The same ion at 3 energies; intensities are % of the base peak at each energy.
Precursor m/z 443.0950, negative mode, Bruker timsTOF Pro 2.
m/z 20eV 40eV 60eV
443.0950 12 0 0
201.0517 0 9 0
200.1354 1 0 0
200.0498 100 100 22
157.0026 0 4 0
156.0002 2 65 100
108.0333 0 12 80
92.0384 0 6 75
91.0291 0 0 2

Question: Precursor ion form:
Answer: [M-H]-
Question: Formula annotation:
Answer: C21H21ClN4O3S
Question: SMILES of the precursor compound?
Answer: c1(S(=O)(=O)N(C)C)ccc(NC(=O)NC(c2ccccc2)c2cccc(Cl)c2)nc1
